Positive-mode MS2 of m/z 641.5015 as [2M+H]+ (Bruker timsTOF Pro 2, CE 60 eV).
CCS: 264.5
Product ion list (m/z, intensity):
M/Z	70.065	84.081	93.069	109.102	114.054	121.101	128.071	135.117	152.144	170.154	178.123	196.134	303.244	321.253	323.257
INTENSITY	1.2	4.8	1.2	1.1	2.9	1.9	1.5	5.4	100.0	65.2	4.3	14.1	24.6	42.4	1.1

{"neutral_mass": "320.2464", "formula": "C19H32N2O2", "fragments": "321.253 C19H33N2O2+; 170.154 C10H20NO+; 152.144 C10H18N+", "diagnostic_ions": "84.081 = tetrahydropyridinium (piperidine type)", "smiles": "O=C(NCC1CC2CCC1C2)N1CCC(O)C(C2CCCC2)C1"}
